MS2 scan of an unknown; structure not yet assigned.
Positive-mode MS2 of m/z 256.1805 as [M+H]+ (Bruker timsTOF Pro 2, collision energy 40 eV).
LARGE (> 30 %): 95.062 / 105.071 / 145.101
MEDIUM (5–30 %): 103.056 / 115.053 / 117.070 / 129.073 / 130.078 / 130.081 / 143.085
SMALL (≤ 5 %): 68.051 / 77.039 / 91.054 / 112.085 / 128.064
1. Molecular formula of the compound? C16H21N3
2. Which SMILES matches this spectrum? Cc1ccc2c(c1)C(NCc1n[nH]cc1C)CCC2
